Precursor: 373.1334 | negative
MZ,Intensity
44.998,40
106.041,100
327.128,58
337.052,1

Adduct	[M+HCOO]-
Candidate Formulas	C17H20N4OS (-1.8 ppm), C18H26Cl2O (-2.7 ppm), C18H21N2O2P (+3.5 ppm), C13H23ClF2N2O3 (-4.1 ppm); 22 CHNOPSFCl formulas within 5 ppm
Formula	C17H20N4OS
Precursor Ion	C18H21N4O3S-
Fragments	327.128 C17H19N4OS-, 106.041 C5H4N3-
Groups	amide, thiophene, imidazole, pyrazole
Smiles	O=C(NCCn1ccn2nccc12)C1(c2cccs2)CCCC1
Instrument	Orbitrap ID-X, MSn scans merged into one pseudo-MS2
Collision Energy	merged NCE 15/20/40/60
